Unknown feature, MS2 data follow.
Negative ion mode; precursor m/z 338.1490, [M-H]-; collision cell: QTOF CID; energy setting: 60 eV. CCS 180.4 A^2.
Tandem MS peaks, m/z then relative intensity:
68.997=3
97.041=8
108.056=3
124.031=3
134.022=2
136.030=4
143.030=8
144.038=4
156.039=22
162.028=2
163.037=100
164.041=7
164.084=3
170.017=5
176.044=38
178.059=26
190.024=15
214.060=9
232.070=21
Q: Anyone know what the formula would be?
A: C17H20F3N3O
Q: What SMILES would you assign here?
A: Cc1ccc(CC(C)C(=O)Nc2c(C)c(C(F)(F)F)nn2C)cc1
Q: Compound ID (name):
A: N-[1,4-dimethyl-3-(trifluoromethyl)-1H-pyrazol-5-yl]-2-methyl-3-(4-methylphenyl)propanamide
